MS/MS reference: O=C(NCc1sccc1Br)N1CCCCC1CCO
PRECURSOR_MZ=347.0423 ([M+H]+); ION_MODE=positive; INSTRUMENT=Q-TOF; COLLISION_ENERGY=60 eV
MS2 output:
67.0546   13,
70.0658   4,
84.0813   56,
93.0707   7,
94.9956   5,
95.0857   25,
96.0035   22,
112.1127   20,
128.0708   54,
130.1224   35,
174.9213   100
